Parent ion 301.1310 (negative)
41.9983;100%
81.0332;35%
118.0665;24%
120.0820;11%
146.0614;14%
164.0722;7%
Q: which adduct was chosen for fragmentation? [M-H]-. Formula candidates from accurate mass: C7H20ClFN8O2 (+0.3 ppm), C15H18N4O3 (+1.3 ppm), C9H24Cl2N6O (-1.9 ppm), C12H19FN4O4 (-2.5 ppm), C12H22ClF3N2O (+3.3 ppm); 17 CHNOPSFCl formulas within 5 ppm. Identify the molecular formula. C15H18N4O3. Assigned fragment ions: 118.0665 C8H8N-, 81.0332 C3H3N3-, 41.9983 CNO-. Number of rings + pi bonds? 9. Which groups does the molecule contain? carboxylic acid, urea, benzene ring, pyrazole. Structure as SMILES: CCn1ccc(NC(=O)Nc2cccc(CCC(=O)O)c2)n1. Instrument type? Orbitrap ID-X. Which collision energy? NCE 60.
